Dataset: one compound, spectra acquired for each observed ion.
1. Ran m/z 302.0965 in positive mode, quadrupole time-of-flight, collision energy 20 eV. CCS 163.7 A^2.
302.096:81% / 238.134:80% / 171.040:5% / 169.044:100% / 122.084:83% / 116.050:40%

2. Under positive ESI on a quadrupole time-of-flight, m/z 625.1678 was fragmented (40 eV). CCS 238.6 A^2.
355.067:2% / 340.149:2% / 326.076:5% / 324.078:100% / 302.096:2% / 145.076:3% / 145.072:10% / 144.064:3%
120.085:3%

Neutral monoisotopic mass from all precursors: 301.0892 from 302.0965 as [M+H]+, 301.0893 from 625.1678 as [2M+Na]+.
- What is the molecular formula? C15H15N3O2S
- Label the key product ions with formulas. from the [2M+Na]+ precursor, 324.078 C15H15N3NaO2S+
- What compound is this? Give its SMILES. Cc1cc(C)nc(NS(=O)(=O)Cc2ccc(C#N)cc2)c1
- Common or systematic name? 1-(4-cyanophenyl)-N-(4,6-dimethylpyridin-2-yl)methanesulfonamide
